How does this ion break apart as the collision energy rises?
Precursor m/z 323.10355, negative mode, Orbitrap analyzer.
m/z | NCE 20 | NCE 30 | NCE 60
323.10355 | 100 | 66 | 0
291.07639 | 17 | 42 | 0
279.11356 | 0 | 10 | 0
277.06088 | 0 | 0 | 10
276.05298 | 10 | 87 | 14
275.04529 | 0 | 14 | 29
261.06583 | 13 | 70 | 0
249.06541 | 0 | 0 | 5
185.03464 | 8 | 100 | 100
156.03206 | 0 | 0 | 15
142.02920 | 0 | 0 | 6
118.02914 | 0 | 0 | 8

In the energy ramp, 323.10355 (C18H15N2O4-) starts as the base peak and 185.03464 (C10H5N2O2-) ends as it.
- By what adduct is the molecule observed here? [M-H]-
- What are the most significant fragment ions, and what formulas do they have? 291.07639 C17H11N2O3-; 279.11356 C17H15N2O2-; 277.06088 C16H9N2O3-; 276.05298 C16H8N2O3-; 275.04529 C16H7N2O3-; 261.06583 C16H9N2O2-; 185.03464 C10H5N2O2-; 156.03206 C9H4N2O-
- MolecularFormula: C18H16N2O4
- Structural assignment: COC(=O)c1ncn(-c2ccc(OC)cc2)c1-c1ccccc1O
